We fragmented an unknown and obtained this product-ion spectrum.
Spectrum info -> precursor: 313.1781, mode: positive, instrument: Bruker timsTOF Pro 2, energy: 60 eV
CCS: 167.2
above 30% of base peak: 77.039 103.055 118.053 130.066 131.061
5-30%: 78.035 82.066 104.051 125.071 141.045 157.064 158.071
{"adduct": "[M+H]+", "formula": "C16H20N6O", "groups": "tertiary amine; urea; pyridine; piperidine; pyrazole", "name": "(3aR,7aS)-1-methyl-5-{[3-(pyridin-3-yl)-1H-pyrazol-4-yl]methyl}-octahydro-1H-imidazo[4,5-c]pyridin-2-one", "smiles": "C12CN(Cc3c[nH]nc3-c3cccnc3)CCC1N(C)C(=O)N2"}
